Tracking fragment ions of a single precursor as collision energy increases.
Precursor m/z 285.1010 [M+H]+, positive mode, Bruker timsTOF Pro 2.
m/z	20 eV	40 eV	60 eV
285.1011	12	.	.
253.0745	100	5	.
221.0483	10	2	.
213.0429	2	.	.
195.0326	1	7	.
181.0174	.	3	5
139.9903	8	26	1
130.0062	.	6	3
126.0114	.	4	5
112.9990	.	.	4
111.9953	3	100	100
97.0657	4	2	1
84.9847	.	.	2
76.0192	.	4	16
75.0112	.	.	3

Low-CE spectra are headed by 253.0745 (C12H14ClN2O2+); high-CE spectra are headed by 111.9953 (C5H3ClN+).
{"formula": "C13H17ClN2O3", "smiles": "C1C(OC)CC(COC)N1C(=O)c1ccc(Cl)cn1"}
